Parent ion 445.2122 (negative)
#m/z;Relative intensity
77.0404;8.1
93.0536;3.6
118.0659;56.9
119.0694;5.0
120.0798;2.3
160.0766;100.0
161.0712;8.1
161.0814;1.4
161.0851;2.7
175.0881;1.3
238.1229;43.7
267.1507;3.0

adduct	[M+HCOO]-
candidate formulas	C21H29ClN6 (-0.6 ppm), C26H28N2O2 (-2.7 ppm), C21H28N4O4 (+7.4 ppm), C16H35ClFN4O2P (-7.6 ppm), C20H30F2N2O4 (-8.4 ppm); 77 CHNOPSFCl formulas within 10 ppm
formula	C26H28N2O2
smiles	CC(=O)Nc1cccc(C(C)N(Cc2ccccc2)C(=O)CCc2ccccc2)c1
instrument	Bruker timsTOF Pro 2
collision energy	60 eV
ccs	209.7
